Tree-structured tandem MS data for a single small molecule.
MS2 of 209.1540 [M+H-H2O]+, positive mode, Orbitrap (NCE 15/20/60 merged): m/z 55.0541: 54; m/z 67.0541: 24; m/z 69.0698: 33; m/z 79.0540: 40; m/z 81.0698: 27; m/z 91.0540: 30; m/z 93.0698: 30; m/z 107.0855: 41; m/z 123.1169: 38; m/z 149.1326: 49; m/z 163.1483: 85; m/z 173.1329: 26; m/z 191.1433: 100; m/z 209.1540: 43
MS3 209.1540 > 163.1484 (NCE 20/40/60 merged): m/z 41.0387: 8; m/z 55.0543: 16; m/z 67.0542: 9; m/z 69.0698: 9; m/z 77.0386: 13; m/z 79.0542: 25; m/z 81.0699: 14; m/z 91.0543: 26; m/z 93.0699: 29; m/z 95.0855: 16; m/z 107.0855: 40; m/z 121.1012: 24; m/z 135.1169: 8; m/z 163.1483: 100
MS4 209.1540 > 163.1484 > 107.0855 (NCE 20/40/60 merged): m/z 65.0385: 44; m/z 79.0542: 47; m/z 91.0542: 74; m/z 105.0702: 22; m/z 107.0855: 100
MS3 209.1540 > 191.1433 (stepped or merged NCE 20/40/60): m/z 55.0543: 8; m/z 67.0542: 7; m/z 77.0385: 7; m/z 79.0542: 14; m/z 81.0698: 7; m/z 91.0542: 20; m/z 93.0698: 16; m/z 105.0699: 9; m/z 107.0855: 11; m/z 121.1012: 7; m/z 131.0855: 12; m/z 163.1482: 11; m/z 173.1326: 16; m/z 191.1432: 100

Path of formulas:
C13H21O2+ -(CH2O2)-> C12H19+ -(C4H8)-> C8H11+
C13H21O2+ -(H2O)-> C13H19O+
So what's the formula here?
C13H22O3
Superclass/class:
Fatty alcohols
Annotation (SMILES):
CC(O)C(C)CCCCCC1C=CC(=O)O1
Substance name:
(2S)-2-[(6S)-7-hydroxy-6-methyloctyl]-2H-furan-5-one
